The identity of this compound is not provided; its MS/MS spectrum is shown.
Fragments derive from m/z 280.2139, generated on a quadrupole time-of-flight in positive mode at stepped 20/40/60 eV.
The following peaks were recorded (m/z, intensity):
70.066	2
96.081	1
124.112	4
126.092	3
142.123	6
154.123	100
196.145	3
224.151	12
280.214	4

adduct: [M+H]+
neutral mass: 279.2059
precursor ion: C14H26N5O+
fragments: 224.151 C10H18N5O+; 154.123 C9H16NO+; 142.123 C8H16NO+; 124.112 C8H14N+
neutral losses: C4H8 (butene) to 224.151
formula: C14H25N5O
rdbe: 5
groups: tertiary amine, morpholine
smiles: C1CC2(C1)CN(Cc1nnnn1C(C)(C)C)CC(C)O2
